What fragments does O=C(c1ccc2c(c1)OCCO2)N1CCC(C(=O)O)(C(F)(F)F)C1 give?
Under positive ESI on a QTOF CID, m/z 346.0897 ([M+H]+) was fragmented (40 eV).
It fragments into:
163.039 <100%> 146.042 <16%> 135.044 <14%> 138.053 <6%> 107.013 <5%> 210.038 <3%> 118.047 <3%> 137.022 <2%>
